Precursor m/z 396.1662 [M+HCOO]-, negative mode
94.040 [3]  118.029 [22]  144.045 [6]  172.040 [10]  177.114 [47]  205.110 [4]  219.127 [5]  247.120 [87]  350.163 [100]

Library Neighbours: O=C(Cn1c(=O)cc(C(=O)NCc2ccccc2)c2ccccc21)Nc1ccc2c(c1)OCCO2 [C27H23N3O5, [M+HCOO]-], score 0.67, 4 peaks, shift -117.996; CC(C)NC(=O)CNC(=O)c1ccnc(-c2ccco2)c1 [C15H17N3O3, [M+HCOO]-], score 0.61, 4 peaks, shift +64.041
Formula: C19H21N5O2
Rdbe: 12
Smiles: CC(Oc1ccccc1C#N)C(=O)N1CCC(Nc2cccnn2)CC1
Instrument: Bruker timsTOF Pro 2
Collision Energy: 20 eV
Ccs: 197.0
